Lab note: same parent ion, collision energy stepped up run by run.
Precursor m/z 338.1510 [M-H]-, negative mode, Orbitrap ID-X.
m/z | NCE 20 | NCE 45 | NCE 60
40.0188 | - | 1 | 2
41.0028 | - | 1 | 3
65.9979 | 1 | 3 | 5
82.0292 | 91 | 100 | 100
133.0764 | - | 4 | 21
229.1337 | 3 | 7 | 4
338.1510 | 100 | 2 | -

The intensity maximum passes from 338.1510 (C19H20N3O3-) at low energy to 82.0292 (C4H4NO-) at high energy.
{"formula": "C19H21N3O3", "smiles": "Cc1oncc1C(=O)Nc1ccc2c(c1)N(C(=O)C1CCCC1)CC2"}
